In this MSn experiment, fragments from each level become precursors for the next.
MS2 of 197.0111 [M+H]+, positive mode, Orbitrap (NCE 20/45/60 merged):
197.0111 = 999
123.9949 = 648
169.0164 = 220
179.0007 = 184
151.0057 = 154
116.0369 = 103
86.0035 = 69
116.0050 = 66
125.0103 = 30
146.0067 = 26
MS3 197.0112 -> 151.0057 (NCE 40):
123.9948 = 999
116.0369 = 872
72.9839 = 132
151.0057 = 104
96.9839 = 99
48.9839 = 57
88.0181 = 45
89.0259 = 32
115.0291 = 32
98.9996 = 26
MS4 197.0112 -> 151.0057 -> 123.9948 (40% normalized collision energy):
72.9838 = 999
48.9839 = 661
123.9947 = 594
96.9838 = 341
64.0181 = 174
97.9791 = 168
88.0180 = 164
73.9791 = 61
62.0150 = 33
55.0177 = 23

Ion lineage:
C8H6ClN2O2+ -(CH2O2)-> C7H4ClN2+ -(CHN)-> C6H3ClN+
Question: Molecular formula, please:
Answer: C8H5ClN2O2
Question: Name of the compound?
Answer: 6-Chloroimidazo[1,5-a]pyridine-1-carboxylic acid
Question: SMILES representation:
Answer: O=C(O)c1ncn2cc(Cl)ccc12
